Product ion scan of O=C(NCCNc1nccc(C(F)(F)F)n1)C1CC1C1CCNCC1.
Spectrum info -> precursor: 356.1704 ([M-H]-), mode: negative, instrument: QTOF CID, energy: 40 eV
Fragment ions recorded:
m/z = 162.0282 92.0258 356.1698
I = 100 9 3
